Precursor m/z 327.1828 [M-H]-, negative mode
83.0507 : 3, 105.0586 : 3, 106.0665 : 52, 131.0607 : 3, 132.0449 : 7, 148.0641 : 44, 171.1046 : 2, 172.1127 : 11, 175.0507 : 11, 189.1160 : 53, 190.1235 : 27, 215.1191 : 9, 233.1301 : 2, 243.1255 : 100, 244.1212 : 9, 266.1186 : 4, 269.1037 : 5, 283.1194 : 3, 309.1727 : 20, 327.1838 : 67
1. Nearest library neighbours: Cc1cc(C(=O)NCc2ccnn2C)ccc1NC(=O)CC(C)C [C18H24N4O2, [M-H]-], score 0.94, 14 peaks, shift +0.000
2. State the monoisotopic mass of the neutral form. 328.1899
3. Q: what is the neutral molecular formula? C18H24N4O2
4. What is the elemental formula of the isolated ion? C18H23N4O2-
5. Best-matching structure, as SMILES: Cc1cc(C(=O)NCc2cncn2C)ccc1NC(=O)CC(C)C
6. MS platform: Bruker timsTOF Pro 2
7. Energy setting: 40 eV
8. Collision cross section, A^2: 193.7
